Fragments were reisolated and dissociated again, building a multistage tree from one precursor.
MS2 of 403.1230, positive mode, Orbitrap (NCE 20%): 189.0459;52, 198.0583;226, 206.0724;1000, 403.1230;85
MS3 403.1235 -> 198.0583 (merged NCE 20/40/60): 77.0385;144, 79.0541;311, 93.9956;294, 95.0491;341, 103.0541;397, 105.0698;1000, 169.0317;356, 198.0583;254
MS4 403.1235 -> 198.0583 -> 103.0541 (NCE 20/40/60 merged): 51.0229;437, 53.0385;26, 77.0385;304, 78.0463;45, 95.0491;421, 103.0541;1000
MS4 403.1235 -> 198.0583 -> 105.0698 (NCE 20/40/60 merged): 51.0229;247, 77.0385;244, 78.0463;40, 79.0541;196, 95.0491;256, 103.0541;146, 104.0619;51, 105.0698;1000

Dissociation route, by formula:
C19H20FN4O3S+ -(C10H8FN3O)-> C9H12NO2S+ -(CH5NO2S)-> C8H7+
C19H20FN4O3S+ -(C10H8FN3O)-> C9H12NO2S+ -(CH3NO2S)-> C8H9+
Note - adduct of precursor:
[M+H]+
Chemical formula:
C19H19FN4O3S
Best-matching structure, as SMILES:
c1ccc(S(=O)(=O)NC)cc1C(C)NC(=O)c1cn[nH]c1-c1ccccc1F
